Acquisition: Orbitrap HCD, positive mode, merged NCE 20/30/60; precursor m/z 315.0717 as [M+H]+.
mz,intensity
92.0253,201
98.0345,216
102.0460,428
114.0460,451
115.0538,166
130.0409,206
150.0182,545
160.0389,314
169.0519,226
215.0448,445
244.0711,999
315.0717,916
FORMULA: C14H10N4O5
FRAGMENTS: 244.0711 C12H10N3O3+; 215.0448 C11H7N2O3+; 160.0389 C9H6NO2+; 115.0538 C9H7+; 114.0460 C9H6+; 98.0345 C3H4N3O+
RDBE: 12
CLASS: Azolidines / Imidazolidines
SMILES: O=C1CN(N=Cc2ccc(-c3ccc([N+](=O)[O-])cc3)o2)C(=O)N1
NAME: dantrolene
